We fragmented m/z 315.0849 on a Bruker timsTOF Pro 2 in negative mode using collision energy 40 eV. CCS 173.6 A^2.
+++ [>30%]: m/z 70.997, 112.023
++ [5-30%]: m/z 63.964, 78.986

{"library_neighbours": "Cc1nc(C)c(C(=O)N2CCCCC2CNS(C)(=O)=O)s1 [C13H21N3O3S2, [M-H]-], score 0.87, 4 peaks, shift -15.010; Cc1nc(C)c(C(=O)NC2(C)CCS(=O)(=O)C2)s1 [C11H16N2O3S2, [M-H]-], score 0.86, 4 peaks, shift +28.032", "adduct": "[M-H]-", "neutral_mass": "316.0915", "candidate_formulas": "C13H20N2O3S2 (+2.0 ppm), C12H16N2O8 (+4.8 ppm), C13H15ClF2N4O (+6.1 ppm), C10H22Cl2N4OS (+9.6 ppm); 62 CHNOPSFCl formulas within 10 ppm", "formula": "C13H20N2O3S2", "precursor_ion": "C13H19N2O3S2-", "groups": "amide; sulfone; thiazole", "smiles": "C1CCC1(CNC(=O)c1sc(C)nc1C)CS(C)(=O)=O"}
